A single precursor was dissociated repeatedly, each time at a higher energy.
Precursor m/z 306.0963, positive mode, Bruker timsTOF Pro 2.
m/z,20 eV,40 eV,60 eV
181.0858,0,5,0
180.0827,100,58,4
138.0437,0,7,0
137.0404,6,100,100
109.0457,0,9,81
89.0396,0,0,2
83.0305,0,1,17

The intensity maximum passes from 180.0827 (C10H11FNO+) at low energy to 137.0404 (C8H6FO+) at high energy.
ADDUCT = [M+H]+
FRAGMENTS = 180.0827 C10H11FNO+, 137.0404 C8H6FO+, 109.0457 C7H6F+
FORMULA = C16H16FNO2S
SMILES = O=C(NCCS(=O)c1ccccc1)c1cc(C)ccc1F
